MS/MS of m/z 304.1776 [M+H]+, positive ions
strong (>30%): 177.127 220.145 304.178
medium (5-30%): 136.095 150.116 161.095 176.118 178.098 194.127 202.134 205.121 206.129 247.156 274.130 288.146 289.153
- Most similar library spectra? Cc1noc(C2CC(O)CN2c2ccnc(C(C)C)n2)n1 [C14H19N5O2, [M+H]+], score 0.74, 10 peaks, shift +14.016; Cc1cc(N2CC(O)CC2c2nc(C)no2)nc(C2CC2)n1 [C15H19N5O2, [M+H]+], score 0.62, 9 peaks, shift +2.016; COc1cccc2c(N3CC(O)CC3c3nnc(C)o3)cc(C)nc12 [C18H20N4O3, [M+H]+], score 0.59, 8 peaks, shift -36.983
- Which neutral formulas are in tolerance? C15H21N5O2 (+2.6 ppm), C13H26N3O3P (-2.8 ppm), C14H26ClN3O2 (-3.4 ppm), C12H25ClF3N3 (+4.7 ppm); 14 CHNOPSFCl formulas within 10 ppm
- Empirical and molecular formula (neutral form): C15H21N5O2
- What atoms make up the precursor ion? C15H22N5O2+
- Fragment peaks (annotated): 289.153 C14H19N5O2+; 288.146 C14H18N5O2+; 274.130 C13H16N5O2+; 220.145 C12H18N3O+; 206.129 C11H16N3O+; 202.134 C12H16N3+; 178.098 C9H12N3O+; 176.118 C10H14N3+
- Annotation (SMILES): Cc1noc(C2CC(O)CN2c2ccnc(C(C)(C)C)n2)n1
- Which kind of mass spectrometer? Bruker timsTOF Pro 2
- Energy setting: 40 eV
- Collision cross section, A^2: 171.4
